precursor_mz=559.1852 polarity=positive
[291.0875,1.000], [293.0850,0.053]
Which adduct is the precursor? [2M+Na]+
Anyone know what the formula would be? C13H17ClN2O2
Degree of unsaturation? 6
Instrument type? Bruker timsTOF Pro 2
Which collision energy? 20/40/60 eV combined
CCS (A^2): 227.1
